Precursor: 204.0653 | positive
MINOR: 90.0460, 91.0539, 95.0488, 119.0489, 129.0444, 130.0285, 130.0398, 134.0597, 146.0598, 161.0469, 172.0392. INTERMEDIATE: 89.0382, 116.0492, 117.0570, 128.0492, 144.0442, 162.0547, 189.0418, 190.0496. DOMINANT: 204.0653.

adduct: [M+H]+
candidate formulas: C9H11F2NS (0.0 ppm), C11H9NO3 (-1.1 ppm), C6H10ClN5O (+3.1 ppm), C5H10N5O2P (+4.0 ppm)
formula: C11H9NO3
fragments: 189.0418 C10H7NO3+; 128.0492 C9H6N+; 116.0492 C8H6N+
neutral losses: CH3 (a methyl radical) to 189.0418
class: Organoheterocyclic compounds > Quinolines and derivatives
smiles: COc1cc(C(=O)O)c2ccccc2n1
name: 2-methoxyquinoline-4-carboxylic acid
instrument: Orbitrap ID-X
collision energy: merged NCE 20/45/60
